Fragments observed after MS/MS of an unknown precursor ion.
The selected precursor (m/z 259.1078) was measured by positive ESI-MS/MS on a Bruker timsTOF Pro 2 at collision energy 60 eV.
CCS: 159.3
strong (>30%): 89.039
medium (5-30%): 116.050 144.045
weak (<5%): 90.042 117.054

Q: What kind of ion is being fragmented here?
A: [M+H]+
Q: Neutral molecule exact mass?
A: 258.1004
Q: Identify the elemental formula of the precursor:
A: C14H15N2O3+
Q: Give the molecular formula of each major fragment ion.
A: 144.045 C9H6NO+, 116.050 C8H6N+
Q: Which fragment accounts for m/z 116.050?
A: C8H6N+
Q: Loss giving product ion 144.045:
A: C5H9NO2
Q: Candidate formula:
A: C14H14N2O3
Q: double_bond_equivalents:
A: 9
Q: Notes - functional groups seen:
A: carboxylic acid; amide; benzene ring; indole
Q: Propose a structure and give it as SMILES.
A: O=C(NC1(C(=O)O)CCC1)c1cc2ccccc2[nH]1
